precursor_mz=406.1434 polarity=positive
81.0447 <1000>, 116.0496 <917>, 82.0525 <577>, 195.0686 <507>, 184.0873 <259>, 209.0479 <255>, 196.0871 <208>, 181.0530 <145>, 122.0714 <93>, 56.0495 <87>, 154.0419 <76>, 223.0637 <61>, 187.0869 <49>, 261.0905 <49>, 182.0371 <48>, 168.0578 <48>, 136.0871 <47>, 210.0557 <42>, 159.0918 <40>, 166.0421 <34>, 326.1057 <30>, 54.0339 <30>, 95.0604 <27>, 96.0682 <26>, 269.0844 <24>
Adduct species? [M+H]+
Neutral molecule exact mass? 405.1356
Which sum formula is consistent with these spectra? C22H20ClN5O
Major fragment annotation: 116.0496 C8H6N+; 82.0525 C4H6N2+; 81.0447 C4H5N2+
Proposed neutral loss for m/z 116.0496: C14H15ClN4O
Functional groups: lactam; tertiary amine; nitrile; benzene ring; piperazine; imidazole; aryl chloride
Structure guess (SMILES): N#Cc1ccc(Cn2cncc2CN2CCN(c3cccc(Cl)c3)C(=O)C2)cc1
Which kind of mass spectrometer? Orbitrap ID-X
Energy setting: 45% (normalized)
